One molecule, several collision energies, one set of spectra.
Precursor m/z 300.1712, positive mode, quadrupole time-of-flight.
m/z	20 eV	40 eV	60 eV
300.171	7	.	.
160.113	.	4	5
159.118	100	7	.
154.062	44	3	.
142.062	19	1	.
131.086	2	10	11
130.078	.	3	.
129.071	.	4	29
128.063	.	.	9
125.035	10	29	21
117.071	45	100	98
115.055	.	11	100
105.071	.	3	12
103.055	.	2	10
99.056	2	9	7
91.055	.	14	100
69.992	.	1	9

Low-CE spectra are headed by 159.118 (C12H15+); high-CE spectra are headed by 91.055 (C7H7+).
1. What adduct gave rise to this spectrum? [M+H]+
2. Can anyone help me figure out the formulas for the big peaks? 159.118 C12H15+, 154.062 C6H8N3O2+, 142.062 C5H8N3O2+, 131.086 C10H11+, 129.071 C10H9+, 125.035 C5H5N2O2+, 117.071 C9H9+, 115.055 C9H7+
3. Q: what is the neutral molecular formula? C17H21N3O2
4. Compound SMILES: Cc1cc(NC(=O)N2CCC(c3ccccc3)C2(C)C)no1
5. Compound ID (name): 2,2-dimethyl-N-(5-methyl-1,2-oxazol-3-yl)-3-phenylpyrrolidine-1-carboxamide
